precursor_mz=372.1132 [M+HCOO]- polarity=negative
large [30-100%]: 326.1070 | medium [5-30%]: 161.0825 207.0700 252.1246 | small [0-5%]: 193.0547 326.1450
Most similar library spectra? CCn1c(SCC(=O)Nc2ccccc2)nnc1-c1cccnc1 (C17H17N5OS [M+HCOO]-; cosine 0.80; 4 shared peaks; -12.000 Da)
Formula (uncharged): C16H17N5OS
Major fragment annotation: 326.1070 C16H16N5OS-, 207.0700 C9H11N4S-, 193.0547 C8H9N4S-, 161.0825 C8H9N4-
Which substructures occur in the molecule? amide, thioether, benzene ring
Candidate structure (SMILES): c1ccccc1NC(=O)CSc1ccc2nnc(C(C)C)n2n1
Which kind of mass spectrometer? Orbitrap ID-X
CE: NCE 15
